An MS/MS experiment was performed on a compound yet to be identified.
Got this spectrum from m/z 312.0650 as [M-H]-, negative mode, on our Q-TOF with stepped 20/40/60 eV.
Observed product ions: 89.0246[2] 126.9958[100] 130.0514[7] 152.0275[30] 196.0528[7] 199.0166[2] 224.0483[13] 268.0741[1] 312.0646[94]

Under [M-H]-, neutral M equals 312.0650 + 1.0073 = 313.0723 Da.
Accurate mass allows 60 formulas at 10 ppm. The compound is C14H16ClNO5 (+1.8 ppm, 7 rings plus double bonds).
MS2 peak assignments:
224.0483 C11H11ClNO2-, loss of C3H4O3
196.0528 C10H11ClNO-, loss of C4H4O4
152.0275 C8H7ClN-, loss of C6H8O5
130.0514 C5H8NO3-, loss of C9H7ClO2
126.9958 C6H4ClO-, loss of C8H11NO4
Which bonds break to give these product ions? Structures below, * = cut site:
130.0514 *N1CCOC(C(=O)O)C1
126.9958 *Oc1ccc(Cl)cc1
Verdict: 4-[2-(4-chlorophenoxy)propanoyl]morpholine-2-carboxylic acid, formula C14H16ClNO5, SMILES CC(Oc1ccc(Cl)cc1)C(=O)N1CCOC(C(=O)O)C1.
